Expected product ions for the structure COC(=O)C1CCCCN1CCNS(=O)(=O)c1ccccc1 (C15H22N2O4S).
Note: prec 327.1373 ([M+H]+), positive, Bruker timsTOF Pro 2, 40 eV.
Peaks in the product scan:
mz 77.0385 intensity 522 (C6H5+) | mz 82.0655 intensity 48 (C5H8N+) | mz 84.0806 intensity 722 (C5H10N+) | mz 96.0809 intensity 199 (C6H10N+) | mz 110.0969 intensity 347 (C7H12N+) | mz 120.0817 intensity 48 (C8H10N+) | mz 125.1077 intensity 52 (C7H13N2+) | mz 128.1076 intensity 77 (C7H14NO+) | mz 138.0917 intensity 250 (C8H12NO+) | mz 140.1075 intensity 26 (C8H14NO+) | mz 141.0008 intensity 598 (C6H5O2S+) | mz 142.9966 intensity 47 | mz 144.1024 intensity 58 (C7H14NO2+) | mz 156.1026 intensity 74 (C8H14NO2+) | mz 170.1183 intensity 243 (C9H16NO2+) | mz 184.0434 intensity 540 (C8H10NO2S+) | mz 186.0404 intensity 45 | mz 239.0854 intensity 30 (C11H15N2O2S+) | mz 267.1167 intensity 999 (C13H19N2O2S+) | mz 269.1159 intensity 79
CCS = 170.9
